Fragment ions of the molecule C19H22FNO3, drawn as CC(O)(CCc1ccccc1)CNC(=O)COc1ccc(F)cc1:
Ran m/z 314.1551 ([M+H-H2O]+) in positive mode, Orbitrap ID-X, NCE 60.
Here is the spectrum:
42.0336 (6) <C2H4N+>, 67.0540 (6) <C5H7+>, 70.0648 (4) <C4H8N+>, 83.0488 (5) <C5H7O+>, 91.0538 (96) <C7H7+>,
95.0490 (3) <C6H7O+>, 97.0443 (30) <C6H6F+>, 103.0538 (6) <C8H7+>, 105.0694 (34) <C8H9+>, 113.0392 (6) <C6H6FO+>,
115.0537 (9) <C9H7+>, 116.0617 (5) <C9H8+>, 117.0694 (100) <C9H9+>, 125.0393 (33) <C7H6FO+>, 128.0618 (6) <C10H8+>,
129.0695 (6) <C10H9+>, 130.0773 (27) <C10H10+>, 143.0851 (13) <C11H11+>, 145.1008 (84) <C11H13+>
